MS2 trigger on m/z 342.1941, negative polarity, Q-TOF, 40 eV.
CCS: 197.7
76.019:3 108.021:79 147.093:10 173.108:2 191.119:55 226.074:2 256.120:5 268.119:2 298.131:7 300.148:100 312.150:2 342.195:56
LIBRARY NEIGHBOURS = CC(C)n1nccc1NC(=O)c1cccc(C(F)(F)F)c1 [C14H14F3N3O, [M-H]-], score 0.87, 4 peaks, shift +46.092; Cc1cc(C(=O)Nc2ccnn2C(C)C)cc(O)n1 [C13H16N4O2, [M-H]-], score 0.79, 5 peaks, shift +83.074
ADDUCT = [M-H]-
CANDIDATE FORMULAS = C18H25N5O2 (+1.6 ppm), C10H29N7O4S (+3.5 ppm), C17H29NO6 (+5.5 ppm), C13H23F2N9 (-9.0 ppm); 29 CHNOPSFCl formulas within 10 ppm
FORMULA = C18H25N5O2
SMILES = CC1CN(c2ccc(C(=O)Nc3ccnn3C(C)C)cn2)CC(C)O1
